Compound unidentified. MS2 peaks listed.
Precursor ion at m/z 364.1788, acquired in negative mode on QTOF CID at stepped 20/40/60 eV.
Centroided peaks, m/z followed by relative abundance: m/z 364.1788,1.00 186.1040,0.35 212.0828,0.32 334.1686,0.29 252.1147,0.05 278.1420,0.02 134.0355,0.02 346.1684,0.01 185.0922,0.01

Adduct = [M-H]-
Neutral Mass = 365.1852
Precursor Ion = C20H22N5O2-
Fragments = 334.1686 C19H20N5O-; 252.1147 C15H14N3O-; 212.0828 C12H10N3O-; 186.1040 C11H12N3-
Neutral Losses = CH2O (formaldehyde) to 334.1686
Formula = C20H23N5O2
Rdbe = 12
Groups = amide, benzene ring, imidazole, pyrazole
Smiles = Cc1cc(C)cc(-c2cc(NC(=O)C3CCOC3c3nccn3C)[nH]n2)c1
